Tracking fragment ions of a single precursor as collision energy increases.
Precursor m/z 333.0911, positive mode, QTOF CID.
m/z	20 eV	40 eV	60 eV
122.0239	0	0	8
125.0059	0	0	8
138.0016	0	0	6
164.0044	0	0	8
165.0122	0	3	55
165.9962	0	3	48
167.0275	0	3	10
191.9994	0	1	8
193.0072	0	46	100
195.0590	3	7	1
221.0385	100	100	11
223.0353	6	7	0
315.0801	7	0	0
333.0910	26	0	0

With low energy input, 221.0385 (C10H9N2O2S+) is the prominent product ion; with high energy input, 193.0072 (C8H5N2O2S+) is.
Question: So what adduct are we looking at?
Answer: [M+H]+
Question: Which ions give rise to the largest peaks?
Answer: 221.0385 C10H9N2O2S+, 193.0072 C8H5N2O2S+, 165.0122 C7H5N2OS+
Question: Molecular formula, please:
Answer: C16H16N2O4S
Question: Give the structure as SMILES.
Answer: CCOc1ccc2nc(NC(=O)C3(C(=O)O)CC=CC3)sc2c1
